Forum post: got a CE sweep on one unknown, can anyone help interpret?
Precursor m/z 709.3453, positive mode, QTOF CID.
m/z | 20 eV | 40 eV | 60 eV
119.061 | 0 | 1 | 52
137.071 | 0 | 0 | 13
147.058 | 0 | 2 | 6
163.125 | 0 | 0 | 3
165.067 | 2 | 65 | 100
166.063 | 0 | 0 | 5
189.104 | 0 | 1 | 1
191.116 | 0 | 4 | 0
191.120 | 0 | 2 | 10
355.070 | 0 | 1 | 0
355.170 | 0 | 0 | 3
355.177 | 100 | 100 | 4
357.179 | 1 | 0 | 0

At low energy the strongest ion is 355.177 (C19H23N4O3+), but at high energy 165.067 (C8H9N2O2+) outgrows it.
{"adduct": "[2M+H]+", "fragments": "355.177 C19H23N4O3+; 165.067 C8H9N2O2+; 119.061 C7H7N2+", "formula": "C19H22N4O3", "smiles": "Cc1ccc(N2CCN(C(=O)c3c[nH]nc3C3CCOC3)CC2=O)cc1"}
